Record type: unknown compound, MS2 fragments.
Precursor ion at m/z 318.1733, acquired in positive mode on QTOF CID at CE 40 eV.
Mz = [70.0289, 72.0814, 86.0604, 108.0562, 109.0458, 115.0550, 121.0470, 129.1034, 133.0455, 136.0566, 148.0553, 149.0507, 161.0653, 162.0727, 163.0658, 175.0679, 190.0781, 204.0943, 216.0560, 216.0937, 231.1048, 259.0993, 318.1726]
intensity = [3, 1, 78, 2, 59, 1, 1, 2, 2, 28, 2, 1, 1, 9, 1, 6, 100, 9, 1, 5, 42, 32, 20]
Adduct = [M+H]+
Formula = C16H20FN5O
Groups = urea; benzene ring; aryl fluoride
Smiles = C(c1ccccc1F)c1nnc2n1CCN(C(=O)N(C)CC)C2
